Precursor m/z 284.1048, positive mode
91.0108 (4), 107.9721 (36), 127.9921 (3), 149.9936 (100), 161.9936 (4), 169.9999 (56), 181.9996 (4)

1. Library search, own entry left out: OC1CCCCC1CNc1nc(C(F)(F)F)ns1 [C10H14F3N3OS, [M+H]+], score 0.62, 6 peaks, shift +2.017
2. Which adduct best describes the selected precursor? [M+H]+
3. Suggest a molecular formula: C10H16F3N3OS
4. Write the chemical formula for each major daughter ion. 181.9996 C4H3F3N3S+, 169.9999 C3H3F3N3S+, 161.9936 C4H2F2N3S+, 149.9936 C3H2F2N3S+
5. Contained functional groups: alcohol, trifluoromethyl
6. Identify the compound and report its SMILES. CC(C)(C)CC(CO)Nc1nc(C(F)(F)F)ns1
7. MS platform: Bruker timsTOF Pro 2
8. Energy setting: 40 eV
